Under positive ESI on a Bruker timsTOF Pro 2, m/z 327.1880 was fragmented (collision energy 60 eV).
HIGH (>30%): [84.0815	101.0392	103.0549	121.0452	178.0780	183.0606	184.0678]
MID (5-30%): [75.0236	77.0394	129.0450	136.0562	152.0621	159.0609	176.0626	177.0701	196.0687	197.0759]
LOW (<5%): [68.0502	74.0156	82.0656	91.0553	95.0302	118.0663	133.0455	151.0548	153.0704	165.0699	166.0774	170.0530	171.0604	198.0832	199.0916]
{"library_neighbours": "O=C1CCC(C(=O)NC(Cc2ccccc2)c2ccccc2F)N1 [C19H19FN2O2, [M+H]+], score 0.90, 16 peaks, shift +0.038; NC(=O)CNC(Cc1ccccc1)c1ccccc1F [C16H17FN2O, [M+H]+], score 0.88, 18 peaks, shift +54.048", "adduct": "[M+H]+", "formula": "C20H23FN2O", "precursor_ion": "C20H24FN2O+", "fragments": "178.0780 C14H10+; 121.0452 C8H6F+; 84.0815 C5H10N+", "groups": "amide, tertiary amine, benzene ring, aryl fluoride", "smiles": "CN(CC(=O)NC(Cc1ccccc1)c1ccccc1F)C1CC1"}
